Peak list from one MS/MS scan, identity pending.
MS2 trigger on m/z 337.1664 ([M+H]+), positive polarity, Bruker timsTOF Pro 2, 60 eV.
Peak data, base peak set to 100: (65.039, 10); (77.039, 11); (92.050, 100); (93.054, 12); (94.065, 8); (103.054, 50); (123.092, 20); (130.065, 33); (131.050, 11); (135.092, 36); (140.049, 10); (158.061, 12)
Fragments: 158.061 C10H8NO+, 140.049 C10H6N+, 135.092 C8H11N2+, 130.065 C9H8N+, 123.092 C7H11N2+, 94.065 C6H8N+, 92.050 C6H6N+, 77.039 C6H5+
Formula: C19H20N4O2
Rdbe: 12
Smiles: Cc1nc(-c2ccco2)ccc1C(=O)NCc1cccnc1N(C)C
Name: N-{[2-(dimethylamino)pyridin-3-yl]methyl}-6-(furan-2-yl)-2-methylpyridine-3-carboxamide
